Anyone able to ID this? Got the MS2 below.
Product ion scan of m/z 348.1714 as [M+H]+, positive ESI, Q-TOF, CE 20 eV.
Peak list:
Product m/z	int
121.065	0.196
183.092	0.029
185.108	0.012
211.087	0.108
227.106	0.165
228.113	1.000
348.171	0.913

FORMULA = C21H21N3O2
SMILES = O=C(NC1CCCc2occc21)NC(c1ccccc1)c1ccncc1
